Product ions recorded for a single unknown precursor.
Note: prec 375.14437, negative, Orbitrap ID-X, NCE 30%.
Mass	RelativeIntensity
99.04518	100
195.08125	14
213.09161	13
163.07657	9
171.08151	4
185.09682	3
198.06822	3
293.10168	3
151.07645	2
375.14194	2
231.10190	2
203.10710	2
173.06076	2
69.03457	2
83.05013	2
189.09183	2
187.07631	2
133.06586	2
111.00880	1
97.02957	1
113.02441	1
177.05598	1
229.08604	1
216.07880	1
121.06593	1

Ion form [M-H]-; neutral M computed as 375.14437 + 1.0073 = 376.1516.
5 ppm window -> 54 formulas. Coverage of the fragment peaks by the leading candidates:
C20H24O7 -1.5 ppm, 100%
C21H25FO3S +2.1 ppm, 100%
C15H21N8O2P -2.3 ppm, 98%
C13H21FN6O6 +2.6 ppm, 100%
Candidate C20H24O7 preferred (-1.5 ppm, RDBE 9); candidates such as C21H25FO3S achieve the same coverage only with more heteroatom kinds.
Product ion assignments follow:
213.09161 C14H13O2-, loss of C6H10O5
195.08125 C14H11O-, loss of C6H12O6
185.09682 C13H13O-, loss of C7H10O6
171.08151 C12H11O-, loss of C8H12O6
99.04518 C5H7O2-, loss of C15H16O5
Bond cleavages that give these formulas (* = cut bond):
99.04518 *OC(=O)C(C)=CC
Assigned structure C=C1C(=O)CC2OC2(C)CC2OC(=O)C(=C)C2C(O)C1OC(=O)C(C)=CC; molecular formula C20H24O7.
